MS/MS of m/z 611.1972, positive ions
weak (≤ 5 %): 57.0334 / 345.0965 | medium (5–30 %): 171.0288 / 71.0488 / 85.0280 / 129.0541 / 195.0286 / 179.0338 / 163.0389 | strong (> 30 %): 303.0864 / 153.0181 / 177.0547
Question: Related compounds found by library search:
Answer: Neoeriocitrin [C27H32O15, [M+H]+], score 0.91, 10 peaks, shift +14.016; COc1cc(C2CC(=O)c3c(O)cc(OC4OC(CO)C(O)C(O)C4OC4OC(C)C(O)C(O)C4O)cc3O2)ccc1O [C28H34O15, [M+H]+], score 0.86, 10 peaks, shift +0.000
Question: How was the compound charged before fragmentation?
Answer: [M+H]+
Question: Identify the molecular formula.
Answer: C28H34O15
Question: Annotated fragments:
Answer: 303.0864 C16H15O6+, 177.0547 C10H9O3+, 171.0288 C7H7O5+, 153.0181 C7H5O4+, 71.0488 C4H7O+
Question: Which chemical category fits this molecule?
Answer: Phenylpropanoids and polyketides > Flavonoids > Flavonoid glycosides
Question: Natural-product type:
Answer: Shikimates and Phenylpropanoids > Flavonoids
Question: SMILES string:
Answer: COc1ccc(C2CC(=O)c3c(O)cc(OC4OC(CO)C(O)C(O)C4OC4OC(C)C(O)C(O)C4O)cc3O2)cc1O
Question: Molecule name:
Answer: Neohesperidin
Question: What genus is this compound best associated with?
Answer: Citrus
Question: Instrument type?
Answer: Orbitrap ID-X
Question: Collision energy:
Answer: NCE 15/20/60 merged
